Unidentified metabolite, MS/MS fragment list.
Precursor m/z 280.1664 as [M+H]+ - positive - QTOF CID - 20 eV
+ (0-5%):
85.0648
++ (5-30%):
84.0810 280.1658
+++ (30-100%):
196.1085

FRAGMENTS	196.1085 C9H14N3O2+; 85.0648 C5H9O+; 84.0810 C5H10N+
FORMULA	C14H21N3O3
GROUPS	amide; piperidine
SMILES	CC(C)CC(=O)N1CCC(NC(=O)c2ccon2)CC1
NAME	N-[1-(3-methylbutanoyl)piperidin-4-yl]-1,2-oxazole-3-carboxamide
